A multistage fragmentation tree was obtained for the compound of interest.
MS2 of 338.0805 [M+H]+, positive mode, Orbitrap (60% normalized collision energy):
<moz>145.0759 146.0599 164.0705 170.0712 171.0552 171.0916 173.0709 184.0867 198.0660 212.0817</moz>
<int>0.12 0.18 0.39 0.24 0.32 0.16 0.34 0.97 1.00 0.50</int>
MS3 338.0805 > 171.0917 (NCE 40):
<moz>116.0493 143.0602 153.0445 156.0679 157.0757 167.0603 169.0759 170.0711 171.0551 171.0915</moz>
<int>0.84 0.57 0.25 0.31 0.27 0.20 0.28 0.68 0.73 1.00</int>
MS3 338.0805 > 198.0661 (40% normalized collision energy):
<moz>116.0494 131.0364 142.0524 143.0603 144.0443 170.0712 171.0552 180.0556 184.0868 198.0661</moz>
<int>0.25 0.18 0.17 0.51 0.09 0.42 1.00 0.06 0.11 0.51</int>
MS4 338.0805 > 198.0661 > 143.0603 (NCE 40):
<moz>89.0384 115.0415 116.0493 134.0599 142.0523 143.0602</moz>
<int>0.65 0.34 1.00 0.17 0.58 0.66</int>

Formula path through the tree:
C14H16N3O5S+ -(C3H8O4S)-> C11H8N3O+ -(C2HNO)-> C9H7N2+
Which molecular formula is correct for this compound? C14H15N3O5S. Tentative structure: CC(C(=O)Nc1cccc(-n2ccc(C(=O)O)n2)c1)S(C)(=O)=O.
